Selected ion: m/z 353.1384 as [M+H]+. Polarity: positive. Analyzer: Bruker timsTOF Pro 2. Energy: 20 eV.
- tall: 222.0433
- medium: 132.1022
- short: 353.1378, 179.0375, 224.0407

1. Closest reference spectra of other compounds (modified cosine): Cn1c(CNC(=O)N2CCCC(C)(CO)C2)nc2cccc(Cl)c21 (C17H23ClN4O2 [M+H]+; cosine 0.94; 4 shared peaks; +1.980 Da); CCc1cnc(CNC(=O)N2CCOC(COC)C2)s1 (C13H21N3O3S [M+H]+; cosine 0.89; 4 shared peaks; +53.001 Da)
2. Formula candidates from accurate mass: C13H21F5O5 (+0.6 ppm), C13H24N2O7S (+2.0 ppm), C16H21ClN4O3 (+2.6 ppm), C9H23F2N4O6P (-3.4 ppm), C16H20F4O4 (+3.8 ppm); 84 CHNOPSFCl formulas within 10 ppm
3. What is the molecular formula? C16H21ClN4O3
4. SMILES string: COCC1CN(C(=O)NCc2nc3cccc(Cl)c3n2C)CCO1
